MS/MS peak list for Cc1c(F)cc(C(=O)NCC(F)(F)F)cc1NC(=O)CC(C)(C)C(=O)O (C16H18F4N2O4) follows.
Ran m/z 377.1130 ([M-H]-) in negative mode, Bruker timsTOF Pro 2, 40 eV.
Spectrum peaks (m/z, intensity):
[189.047,100] (C10H6FN2O-)
[177.047,66] (C9H6FN2O-)
[229.060,55] (C10H8F3N2O-)
[249.066,30] (C10H9F4N2O-)
[209.054,27]
[234.094,26] (C13H13FNO2-)
[133.046,17]
[161.052,14] (C9H6FN2-)
[103.996,13]
[275.100,7]
[295.106,5] (C15H14F3N2O-)
[124.058,5]
[249.048,5] (C12H7F2N2O2-)
[124.001,5] (C3HF3NO-)
[182.042,4]
[134.044,4]
